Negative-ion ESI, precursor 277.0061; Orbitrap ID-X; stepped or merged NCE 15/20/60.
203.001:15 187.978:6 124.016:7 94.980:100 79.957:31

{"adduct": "[M-H]-", "formula": "C6H14O8S2", "fragments": "94.980 CH3O3S-; 79.957 O3S-", "diagnostic_ions": "79.957 = SO3 radical anion", "class": "Organic sulfonic acids and derivatives / Organosulfonic acids and derivatives", "smiles": "CS(=O)(=O)OCC(O)C(O)COS(C)(=O)=O", "name": "Treosulfan"}
